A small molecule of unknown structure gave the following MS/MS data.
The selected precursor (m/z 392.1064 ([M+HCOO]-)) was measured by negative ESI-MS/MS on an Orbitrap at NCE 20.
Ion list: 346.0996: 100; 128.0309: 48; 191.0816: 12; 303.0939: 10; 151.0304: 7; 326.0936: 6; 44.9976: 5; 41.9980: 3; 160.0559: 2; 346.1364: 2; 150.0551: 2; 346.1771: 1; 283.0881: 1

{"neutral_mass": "347.1081", "precursor_ion": "C18H16F2N3O5-", "fragments": "346.0996 C17H14F2N3O3-; 326.0936 C17H13FN3O3-", "neutral_losses": "CH2O2 (formic acid from the adduct) to 346.0996", "diagnostic_ions": "41.9980 = cyanate", "formula": "C17H15F2N3O3", "rdbe": "11", "groups": "urea; benzene ring; furan; aryl fluoride", "smiles": "Cc1noc(C)c1-c1ccc(CNC(=O)Nc2c(F)cccc2F)o1"}
